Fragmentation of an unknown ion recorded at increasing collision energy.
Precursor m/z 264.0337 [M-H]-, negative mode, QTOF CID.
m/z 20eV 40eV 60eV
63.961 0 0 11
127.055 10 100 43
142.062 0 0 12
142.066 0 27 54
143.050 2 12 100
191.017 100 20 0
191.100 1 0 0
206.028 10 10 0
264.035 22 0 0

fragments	191.017 C10H7O2S-; 127.055 C10H7-; 63.961 O2S-
formula	C12H11NO4S
name	2-(naphthalene-2-sulfonamido)acetic acid
smiles	O=C(O)CNS(=O)(=O)c1ccc2ccccc2c1
